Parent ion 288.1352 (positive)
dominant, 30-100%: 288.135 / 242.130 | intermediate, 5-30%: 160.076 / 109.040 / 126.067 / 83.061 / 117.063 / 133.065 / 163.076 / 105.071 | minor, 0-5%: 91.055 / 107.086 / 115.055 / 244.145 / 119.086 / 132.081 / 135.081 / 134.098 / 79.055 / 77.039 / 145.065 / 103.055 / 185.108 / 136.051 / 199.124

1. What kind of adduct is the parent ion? [M+H]+
2. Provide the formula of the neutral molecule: C15H17N3O3
3. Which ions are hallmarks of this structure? 91.055 = benzyl/tropylium
4. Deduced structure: c1(C(=O)NC(C(=O)O)c2cccc(C)c2C)ccnn1C
5. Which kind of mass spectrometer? Bruker timsTOF Pro 2
6. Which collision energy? 20/40/60 eV combined
